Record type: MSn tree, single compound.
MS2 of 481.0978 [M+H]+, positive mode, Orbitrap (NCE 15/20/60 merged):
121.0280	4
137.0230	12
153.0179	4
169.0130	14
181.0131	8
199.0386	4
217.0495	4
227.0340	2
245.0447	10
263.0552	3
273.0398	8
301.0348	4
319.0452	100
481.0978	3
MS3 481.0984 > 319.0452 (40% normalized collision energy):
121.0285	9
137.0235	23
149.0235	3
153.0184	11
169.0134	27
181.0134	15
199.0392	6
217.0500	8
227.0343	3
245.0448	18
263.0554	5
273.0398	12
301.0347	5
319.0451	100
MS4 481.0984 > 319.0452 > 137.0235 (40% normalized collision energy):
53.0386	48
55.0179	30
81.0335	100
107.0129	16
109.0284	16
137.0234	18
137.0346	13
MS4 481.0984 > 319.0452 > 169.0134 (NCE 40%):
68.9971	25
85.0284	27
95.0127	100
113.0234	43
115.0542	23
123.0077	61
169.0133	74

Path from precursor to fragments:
C21H21O13+ -(C6H10O5)-> C15H11O8+
- Formula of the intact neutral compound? C21H20O13
- How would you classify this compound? Flavonoid glycosides
- Predicted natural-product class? Shikimates and Phenylpropanoids / Flavonoids
- Molecular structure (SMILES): O=c1c(O)c(-c2ccc(O)c(O)c2)oc2cc(OC3OC(CO)C(O)C(O)C3O)c(O)c(O)c12
- Exam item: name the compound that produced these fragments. Quercetagitrin
- Most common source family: Asteraceae
